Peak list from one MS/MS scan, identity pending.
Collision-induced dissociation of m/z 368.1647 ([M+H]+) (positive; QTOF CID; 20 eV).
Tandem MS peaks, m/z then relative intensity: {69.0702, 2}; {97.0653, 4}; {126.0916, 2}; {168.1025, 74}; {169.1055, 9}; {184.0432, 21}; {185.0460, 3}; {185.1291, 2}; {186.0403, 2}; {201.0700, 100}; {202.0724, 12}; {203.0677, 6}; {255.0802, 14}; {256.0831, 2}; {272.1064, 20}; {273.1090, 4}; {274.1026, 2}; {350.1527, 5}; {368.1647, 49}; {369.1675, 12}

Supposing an [M+H]+ ion, M works out to 368.1647 - 1.0073 = 367.1574 Da.
Mass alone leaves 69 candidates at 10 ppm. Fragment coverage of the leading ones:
C10H25N9O2S2 +0.4 ppm, 93%
C17H25N3O4S +2.3 ppm, 95%
C18H18FN7O +4.7 ppm, 93%
C11H26N7O3PS +5.1 ppm, 93%
C14H23F2N3O6 +5.3 ppm, 95%
Explained-intensity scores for C17H25N3O4S and C14H23F2N3O6 are indistinguishable; the molecular formula is C17H25N3O4S (+2.3 ppm, RDBE 7).
Proposed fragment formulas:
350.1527 C17H24N3O3S+, loss of water (H2O)
272.1064 C11H18N3O3S+, loss of C6H8O
255.0802 C11H15N2O3S+, loss of C6H11NO
184.0432 C8H10NO2S+, loss of C9H16N2O2
168.1025 C9H14NO2+, loss of C8H12N2O2S
97.0653 C6H9O+, loss of C11H17N3O3S
Substructures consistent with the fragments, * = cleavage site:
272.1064 *NCCC(=O)NCc1ccccc1NS(C)(=O)=O
255.0802 *CCC(=O)NCc1ccccc1NS(C)(=O)=O
184.0432 *Cc1ccccc1NS(C)(=O)=O
168.1025 *C(=O)CCNC(=O)C1CCCC1
So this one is 3-(cyclopentylformamido)-N-[(2-methanesulfonamidophenyl)methyl]propanamide, C17H25N3O4S, with SMILES CS(=O)(=O)Nc1ccccc1CNC(=O)CCNC(=O)C1CCCC1.
